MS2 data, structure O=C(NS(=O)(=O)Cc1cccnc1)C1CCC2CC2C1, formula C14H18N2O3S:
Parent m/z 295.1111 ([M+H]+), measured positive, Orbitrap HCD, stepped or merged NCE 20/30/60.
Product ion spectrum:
```text
[295.1111,0.22] "C14H19N2O3S+"
[174.9848,0.02]
[173.0380,0.05] "C6H9N2O2S+"
[156.0112,1.00] "C6H6NO2S+"
[140.1069,0.12] "C8H14NO+"
[108.0441,0.71] "C6H6NO+"
[97.1011,0.02] "C7H13+"
[95.0853,0.08] "C7H11+"
[93.0569,0.13] "C6H7N+"
[92.0491,0.34] "C6H6N+"
[80.0491,0.05] "C5H6N+"
[67.0539,0.02] "C5H7+"
[65.0383,0.05] "C5H5+"
[55.0540,0.05] "C4H7+"
```
